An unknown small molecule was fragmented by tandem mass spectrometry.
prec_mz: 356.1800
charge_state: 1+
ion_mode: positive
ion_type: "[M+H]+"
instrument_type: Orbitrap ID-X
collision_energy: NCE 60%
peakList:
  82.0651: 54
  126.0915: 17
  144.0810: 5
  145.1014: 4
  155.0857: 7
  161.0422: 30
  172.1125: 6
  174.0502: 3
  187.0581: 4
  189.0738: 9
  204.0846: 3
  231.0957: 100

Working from [M+H]+: M = 356.1800 - 1.0073 = 355.1727 Da.
22 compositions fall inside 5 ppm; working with C20H25N3OS (+2.5 ppm; RDBE 10).
How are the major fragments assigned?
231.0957 C13H15N2S+, loss of C7H11NO
126.0915 C7H12NO+, loss of C13H14N2S
82.0651 C5H8N+, loss of C15H18N2OS
For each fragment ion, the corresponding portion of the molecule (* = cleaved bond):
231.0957 *Nc1nc(-c2ccc3c(c2)CCC3)c(C)s1
126.0915 *C(=O)CCC1CCNC1
82.0651 *CC1CCNC1
Answer: N-[4-(2,3-dihydro-1H-inden-5-yl)-5-methyl-1,3-thiazol-2-yl]-3-(pyrrolidin-3-yl)propanamide; C20H25N3OS; O=C(CCC1CCNC1)Nc1nc(-c2ccc3c(c2)CCC3)c(C)s1
